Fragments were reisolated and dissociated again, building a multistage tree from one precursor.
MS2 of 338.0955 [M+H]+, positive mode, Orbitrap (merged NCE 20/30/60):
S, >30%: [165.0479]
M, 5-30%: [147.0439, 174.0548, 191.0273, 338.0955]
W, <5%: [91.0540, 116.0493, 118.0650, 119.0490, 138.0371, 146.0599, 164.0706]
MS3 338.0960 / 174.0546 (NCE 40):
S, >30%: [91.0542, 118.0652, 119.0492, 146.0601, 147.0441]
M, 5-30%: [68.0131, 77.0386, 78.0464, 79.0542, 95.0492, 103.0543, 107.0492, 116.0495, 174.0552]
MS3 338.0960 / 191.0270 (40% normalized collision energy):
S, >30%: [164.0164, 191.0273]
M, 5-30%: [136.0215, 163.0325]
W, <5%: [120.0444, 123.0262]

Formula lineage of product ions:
C18H16N3O2S+, minus C8H8N2S gives C10H8NO2+
C18H16N3O2S+, minus C9H9NO gives C9H7N2OS+
1. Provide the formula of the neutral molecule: C18H15N3O2S
2. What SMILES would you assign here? Cc1ccc2nc(NC(=O)Cc3noc4ccc(C)cc34)sc2c1
